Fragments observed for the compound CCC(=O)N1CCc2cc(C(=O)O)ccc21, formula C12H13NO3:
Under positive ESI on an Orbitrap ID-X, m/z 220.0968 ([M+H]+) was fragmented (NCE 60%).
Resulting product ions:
Short [<5%]: [136.0753, 94.0648, 93.0695, 92.0492, 79.0539]
Medium [5-30%]: [146.0596, 119.0726, 103.0538, 95.0487, 91.0539, 57.0332]
Tall [>30%]: [120.0804, 118.0648]
